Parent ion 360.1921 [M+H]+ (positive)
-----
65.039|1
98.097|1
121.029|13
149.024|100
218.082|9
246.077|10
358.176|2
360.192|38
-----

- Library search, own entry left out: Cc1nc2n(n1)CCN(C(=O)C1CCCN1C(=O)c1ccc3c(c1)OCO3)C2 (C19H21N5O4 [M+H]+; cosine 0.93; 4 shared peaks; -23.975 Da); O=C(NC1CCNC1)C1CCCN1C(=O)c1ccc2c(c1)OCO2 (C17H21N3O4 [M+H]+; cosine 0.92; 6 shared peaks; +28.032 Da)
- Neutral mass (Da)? 359.1845
- From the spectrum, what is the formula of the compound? C19H25N3O4
- For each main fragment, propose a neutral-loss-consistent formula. 246.077 C13H12NO4+; 149.024 C8H5O3+; 121.029 C7H5O2+
- Translate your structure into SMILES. O=C(NCCC1CCNC1)C1CCCN1C(=O)c1ccc2c(c1)OCO2
- Name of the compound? 1-(1,3-dioxaindane-5-carbonyl)-N-[2-(pyrrolidin-3-yl)ethyl]pyrrolidine-2-carboxamide
- MS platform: Bruker timsTOF Pro 2
- Which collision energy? 20/40/60 eV combined
- Collision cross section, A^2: 185.8
